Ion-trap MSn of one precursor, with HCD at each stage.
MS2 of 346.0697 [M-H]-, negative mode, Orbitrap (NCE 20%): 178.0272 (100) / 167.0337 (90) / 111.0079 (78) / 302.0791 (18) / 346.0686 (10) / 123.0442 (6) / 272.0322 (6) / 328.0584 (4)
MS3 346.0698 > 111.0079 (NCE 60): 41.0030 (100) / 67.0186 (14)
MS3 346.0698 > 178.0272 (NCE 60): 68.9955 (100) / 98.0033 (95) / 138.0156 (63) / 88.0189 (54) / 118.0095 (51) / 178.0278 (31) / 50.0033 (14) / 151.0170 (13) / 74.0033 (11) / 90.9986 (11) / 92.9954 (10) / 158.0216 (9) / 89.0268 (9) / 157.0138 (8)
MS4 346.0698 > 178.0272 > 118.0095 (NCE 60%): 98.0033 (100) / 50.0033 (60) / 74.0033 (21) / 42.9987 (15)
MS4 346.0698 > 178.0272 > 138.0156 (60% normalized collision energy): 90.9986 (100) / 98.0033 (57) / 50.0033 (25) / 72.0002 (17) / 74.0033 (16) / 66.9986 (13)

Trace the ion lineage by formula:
C15H12F4NO4- -(C10H9F4NO)-> C5H3O3-
- Elemental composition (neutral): C15H13F4NO4
- Any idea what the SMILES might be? FC(F)(F)c1cc(NC(=O)C2C3CCC(O3)C2C(=O)O)ccc1F
